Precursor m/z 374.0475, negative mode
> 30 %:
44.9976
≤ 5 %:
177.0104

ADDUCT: [M+HCOO]-
NEUTRAL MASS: 329.0489
FORMULA: C14H16ClNO4S
SMILES: O=S(=O)(c1ccc(Cl)c2ccccc12)N(CCO)CCO
INSTRUMENT: Orbitrap ID-X
COLLISION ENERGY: NCE 20%
